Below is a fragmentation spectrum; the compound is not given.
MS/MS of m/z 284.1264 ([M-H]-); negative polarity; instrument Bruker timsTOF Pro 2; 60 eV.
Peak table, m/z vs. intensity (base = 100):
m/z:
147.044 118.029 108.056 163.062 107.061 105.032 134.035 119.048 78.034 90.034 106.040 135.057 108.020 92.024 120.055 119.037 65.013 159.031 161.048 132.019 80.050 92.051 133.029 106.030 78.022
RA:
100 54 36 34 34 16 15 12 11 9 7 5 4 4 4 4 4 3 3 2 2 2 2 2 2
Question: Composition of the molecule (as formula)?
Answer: C13H15N7O
Question: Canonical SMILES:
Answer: O=c1cc(CN2CCCC2c2ncn[nH]2)[nH]c2ccnn12
Question: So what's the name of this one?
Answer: 5-{[(2S)-2-(1H-1,2,4-triazol-5-yl)pyrrolidin-1-yl]methyl}-4H,7H-pyrazolo[1,5-a]pyrimidin-7-one
